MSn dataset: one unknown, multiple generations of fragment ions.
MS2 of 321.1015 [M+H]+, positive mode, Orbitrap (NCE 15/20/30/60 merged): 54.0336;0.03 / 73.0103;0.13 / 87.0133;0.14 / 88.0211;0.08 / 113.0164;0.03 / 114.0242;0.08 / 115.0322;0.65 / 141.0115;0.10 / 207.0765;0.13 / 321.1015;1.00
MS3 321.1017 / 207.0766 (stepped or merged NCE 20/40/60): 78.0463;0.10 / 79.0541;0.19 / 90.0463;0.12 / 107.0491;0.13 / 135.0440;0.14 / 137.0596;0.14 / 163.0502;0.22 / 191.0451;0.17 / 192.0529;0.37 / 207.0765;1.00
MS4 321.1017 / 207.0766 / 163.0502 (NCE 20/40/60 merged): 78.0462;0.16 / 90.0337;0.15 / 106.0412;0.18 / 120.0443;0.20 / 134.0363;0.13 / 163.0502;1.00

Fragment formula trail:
C14H17N4O3S+, minus C4H6N2S gives C10H11N2O3+, minus C2H4O gives C8H7N2O2+
{"formula": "C14H16N4O3S", "smiles": "COc1c(C=NNC(=O)c2sc(N)nc2C)cccc1OC"}
